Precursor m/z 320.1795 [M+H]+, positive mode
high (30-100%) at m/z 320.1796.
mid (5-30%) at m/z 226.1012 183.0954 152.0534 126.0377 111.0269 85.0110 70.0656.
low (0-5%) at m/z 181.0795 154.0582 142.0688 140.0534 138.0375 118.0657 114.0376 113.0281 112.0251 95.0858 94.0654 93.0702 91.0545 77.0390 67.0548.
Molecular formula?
C17H25N3OS
Which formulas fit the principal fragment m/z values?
226.1012 C10H16N3OS+, 183.0954 C9H15N2S+, 181.0795 C9H13N2S+, 154.0582 C7H10N2S+, 152.0534 C8H10NS+, 126.0377 C6H8NS+, 111.0269 C6H7S+, 70.0656 C4H8N+
Neutral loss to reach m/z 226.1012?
C7H10
Annotation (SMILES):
Cc1nc2c(s1)C(N(C)C(=O)NC(C1CC1)C1CC1)CCC2
Which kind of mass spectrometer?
Bruker timsTOF Pro 2
Which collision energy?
stepped 20/40/60 eV
CCS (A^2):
180.9
